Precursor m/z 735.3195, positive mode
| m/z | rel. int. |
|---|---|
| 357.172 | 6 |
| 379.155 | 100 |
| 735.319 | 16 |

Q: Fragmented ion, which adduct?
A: [2M+Na]+
Q: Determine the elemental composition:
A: C19H21FN4O2
Q: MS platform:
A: Bruker timsTOF Pro 2
Q: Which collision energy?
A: 20 eV
Q: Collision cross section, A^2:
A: 264.2
